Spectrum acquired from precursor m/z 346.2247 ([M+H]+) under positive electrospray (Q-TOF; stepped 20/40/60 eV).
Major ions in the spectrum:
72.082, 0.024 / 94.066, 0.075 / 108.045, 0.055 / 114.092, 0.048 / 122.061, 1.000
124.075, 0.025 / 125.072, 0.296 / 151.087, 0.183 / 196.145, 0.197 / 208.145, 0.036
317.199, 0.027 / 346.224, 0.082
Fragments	196.145 C10H18N3O+; 151.087 C8H11N2O+; 125.072 C6H9N2O+; 122.061 C7H8NO+; 94.066 C6H8N+
Formula	C18H27N5O2
Rdbe	8
Groups	methoxy, secondary amine, tertiary amine, pyridine, morpholine, pyrazole
Smiles	CCN1CCOC(CNCc2ccc(OC)nc2)C1c1ccnn1C
Name	{[(2S,3S)-4-ethyl-3-(1-methyl-1H-pyrazol-5-yl)morpholin-2-yl]methyl}[(6-methoxypyridin-3-yl)methyl]amine
